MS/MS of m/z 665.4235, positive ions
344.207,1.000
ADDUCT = [2M+Na]+
FORMULA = C16H27N5O2
INSTRUMENT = Bruker timsTOF Pro 2
COLLISION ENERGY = 40 eV
CCS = 253.9
